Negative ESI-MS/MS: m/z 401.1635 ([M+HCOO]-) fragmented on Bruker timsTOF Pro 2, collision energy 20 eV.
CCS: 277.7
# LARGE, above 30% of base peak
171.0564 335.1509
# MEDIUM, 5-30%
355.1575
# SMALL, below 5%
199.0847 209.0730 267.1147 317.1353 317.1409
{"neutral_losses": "CH2O2 (formic acid from the adduct) to 355.1575", "formula": "C19H21FN4O2", "smiles": "N#Cc1ccc(CCC(=O)NC2CC(Cn3ccnc3)CC2O)c(F)c1"}
